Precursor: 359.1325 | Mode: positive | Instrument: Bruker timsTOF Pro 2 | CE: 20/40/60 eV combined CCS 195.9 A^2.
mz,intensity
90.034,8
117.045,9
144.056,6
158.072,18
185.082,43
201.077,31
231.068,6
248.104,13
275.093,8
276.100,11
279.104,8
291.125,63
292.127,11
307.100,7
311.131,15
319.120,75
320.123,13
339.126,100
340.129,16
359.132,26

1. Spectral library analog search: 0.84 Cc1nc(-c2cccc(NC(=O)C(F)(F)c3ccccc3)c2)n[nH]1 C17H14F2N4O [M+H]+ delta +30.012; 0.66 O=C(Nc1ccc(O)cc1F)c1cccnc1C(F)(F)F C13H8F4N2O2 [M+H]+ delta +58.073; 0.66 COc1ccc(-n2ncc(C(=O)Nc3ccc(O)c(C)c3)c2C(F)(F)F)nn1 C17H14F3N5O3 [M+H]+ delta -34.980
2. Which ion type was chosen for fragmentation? [M+H]+
3. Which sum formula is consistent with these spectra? C18H16F2N4O2
4. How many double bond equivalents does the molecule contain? 12
5. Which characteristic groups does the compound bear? amide, methoxy, benzene ring
6. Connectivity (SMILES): COc1ccc(C(F)(F)C(=O)Nc2cccc(-c3n[nH]c(C)n3)c2)cc1
